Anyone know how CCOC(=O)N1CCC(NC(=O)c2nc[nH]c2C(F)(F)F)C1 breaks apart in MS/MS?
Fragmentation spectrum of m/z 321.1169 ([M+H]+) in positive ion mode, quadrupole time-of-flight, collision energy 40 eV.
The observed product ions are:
70.0658:20|85.0405:40|113.0718:61|135.0172:25|142.0221:199|143.0057:42|162.0284:884|163.0131:999|181.0230:43|255.0701:83|275.0763:192
